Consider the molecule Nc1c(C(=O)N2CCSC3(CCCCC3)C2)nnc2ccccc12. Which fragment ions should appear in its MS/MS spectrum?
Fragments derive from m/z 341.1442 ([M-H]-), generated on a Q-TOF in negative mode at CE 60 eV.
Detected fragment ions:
mz,intensity,formula
90.034,3,
102.036,3,
115.031,3,
117.046,59,
142.041,8,C8H4N3-
144.057,100,C8H6N3-
168.055,3,C10H6N3-
196.054,2,
Ion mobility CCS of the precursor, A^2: 182.8
